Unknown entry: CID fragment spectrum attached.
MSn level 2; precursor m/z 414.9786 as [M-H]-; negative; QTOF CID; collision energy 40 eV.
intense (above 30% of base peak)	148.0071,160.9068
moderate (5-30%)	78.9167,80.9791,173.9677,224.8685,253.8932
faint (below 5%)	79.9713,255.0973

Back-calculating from [M-H]-, 414.9786 + 1.0073 yields a neutral mass of 415.9859 Da.
The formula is C15H17BrN2O3S2 (-1.3 ppm, RDBE 8).
Can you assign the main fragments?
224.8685 C4H2BrO2S2-, loss of C11H14N2O
173.9677 C5H4NO2S2-, loss of C10H12BrNO
160.9068 C4H2BrS-, loss of C11H14N2O3S
80.9791 C4HS-, loss of C11H15BrN2O3S
79.9713 C4S-, loss of C11H16BrN2O3S
Substructure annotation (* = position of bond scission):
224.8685 *S(=O)(=O)c1ccc(Br)s1
173.9677 *c1ccc(S(=O)(=O)N(*)C)s1
160.9068 *c1ccc(Br)s1
80.9791 *c1ccc(*)s1
Output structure CCc1ccccc1NC(=O)CN(C)S(=O)(=O)c1ccc(Br)s1, formula C15H17BrN2O3S2.
